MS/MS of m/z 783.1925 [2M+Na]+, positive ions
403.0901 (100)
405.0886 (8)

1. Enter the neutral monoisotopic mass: 380.1006
2. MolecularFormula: C18H18F2N2O3S
3. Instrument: Bruker timsTOF Pro 2
4. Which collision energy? 20 eV
5. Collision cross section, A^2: 266.8
